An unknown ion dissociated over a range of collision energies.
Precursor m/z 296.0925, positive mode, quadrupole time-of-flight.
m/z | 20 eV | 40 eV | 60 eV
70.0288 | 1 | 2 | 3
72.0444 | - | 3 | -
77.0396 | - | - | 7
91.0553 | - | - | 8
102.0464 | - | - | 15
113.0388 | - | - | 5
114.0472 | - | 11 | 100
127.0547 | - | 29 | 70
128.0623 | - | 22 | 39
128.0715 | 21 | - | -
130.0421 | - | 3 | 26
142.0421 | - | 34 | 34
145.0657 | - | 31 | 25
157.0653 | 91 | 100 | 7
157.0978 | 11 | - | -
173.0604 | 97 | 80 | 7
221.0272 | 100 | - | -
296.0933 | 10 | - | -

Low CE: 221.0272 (C11H9O3S+) most intense. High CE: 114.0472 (C9H6+) most intense.
Adduct	[M+H]+
Formula	C14H17NO4S
Smiles	COc1ccc(S(=O)(=O)NC(C)CO)c2ccccc12
